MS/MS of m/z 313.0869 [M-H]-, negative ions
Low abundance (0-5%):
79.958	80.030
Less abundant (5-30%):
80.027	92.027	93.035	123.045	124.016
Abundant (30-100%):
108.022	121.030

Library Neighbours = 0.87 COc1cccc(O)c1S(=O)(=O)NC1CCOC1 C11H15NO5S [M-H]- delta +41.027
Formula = C13H18N2O5S
Fragments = 121.030 C7H5O2-; 108.022 C6H4O2-; 93.035 C6H5O-
Smiles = COc1cccc(O)c1S(=O)(=O)N1CC(NC2COC2)C1
Name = 3-methoxy-2-({3-[(oxetan-3-yl)amino]azetidin-1-yl}sulfonyl)phenol
Instrument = Bruker timsTOF Pro 2
Collision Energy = 60 eV
Ccs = 168.1
